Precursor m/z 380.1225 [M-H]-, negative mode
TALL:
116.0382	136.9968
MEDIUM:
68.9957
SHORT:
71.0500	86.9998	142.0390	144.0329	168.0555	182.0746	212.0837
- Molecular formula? C18H18F3N3O3
- Assign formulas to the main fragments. 136.9968 C3F3N2O-; 116.0382 C7H4N2-; 71.0500 C4H7O-; 68.9957 CF3-
- Best-matching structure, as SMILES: CC1(C)C(NC(=O)c2ccc(-c3noc(C(F)(F)F)n3)cc2)C2CCOC21
- MS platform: Bruker timsTOF Pro 2
- Collision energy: 60 eV
- Collision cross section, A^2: 192.3
